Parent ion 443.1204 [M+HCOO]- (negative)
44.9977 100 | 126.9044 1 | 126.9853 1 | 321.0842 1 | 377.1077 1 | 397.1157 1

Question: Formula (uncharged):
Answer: C17H20F2N4O3S
Question: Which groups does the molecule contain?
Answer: amide; sulfonamide; benzene ring; imidazole; aryl fluoride
Question: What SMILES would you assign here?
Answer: CCC(=O)NCc1nc2c(n1C)CN(S(=O)(=O)c1ccc(F)cc1F)CC2
Question: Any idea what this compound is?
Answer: N-{[5-(2,4-DIFLUOROBENZENESULFONYL)-3-METHYL-3H,4H,5H,6H,7H-IMIDAZO[4,5-C]PYRIDIN-2-YL]METHYL}PROPANAMIDE
Question: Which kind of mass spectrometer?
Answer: Orbitrap ID-X
Question: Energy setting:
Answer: NCE 20%
